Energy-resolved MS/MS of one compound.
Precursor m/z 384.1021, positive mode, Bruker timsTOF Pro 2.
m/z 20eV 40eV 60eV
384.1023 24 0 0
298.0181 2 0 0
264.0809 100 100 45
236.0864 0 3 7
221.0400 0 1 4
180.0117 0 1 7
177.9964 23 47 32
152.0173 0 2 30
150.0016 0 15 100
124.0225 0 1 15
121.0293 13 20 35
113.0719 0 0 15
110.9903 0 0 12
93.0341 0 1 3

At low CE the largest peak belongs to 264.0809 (C12H14N3O2S+); by high CE, 150.0016 (C7H4NOS+) is largest.
{"adduct": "[M+H]+", "fragments": "264.0809 C12H14N3O2S+; 177.9964 C8H4NO2S+; 152.0173 C7H6NOS+; 150.0016 C7H4NOS+; 124.0225 C6H6NS+; 121.0293 C7H5O2+; 113.0719 C5H9N2O+", "formula": "C19H17N3O4S", "smiles": "O=C(c1cnc(-c2ccco2)s1)N1CCN(C(=O)c2ccccc2O)CC1", "name": "2-{4-[2-(furan-2-yl)-1,3-thiazole-5-carbonyl]piperazine-1-carbonyl}phenol"}
